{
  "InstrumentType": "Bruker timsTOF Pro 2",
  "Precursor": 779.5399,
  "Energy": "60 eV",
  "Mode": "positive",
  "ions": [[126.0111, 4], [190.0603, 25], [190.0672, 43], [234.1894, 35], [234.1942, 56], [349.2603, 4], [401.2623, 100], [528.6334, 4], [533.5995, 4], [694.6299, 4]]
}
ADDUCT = [2M+Na]+
FORMULA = C19H34N6O2
SMILES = COCCn1cc(NC(=O)NCC2(N3CCCCC3)CCN(C)CC2)cn1
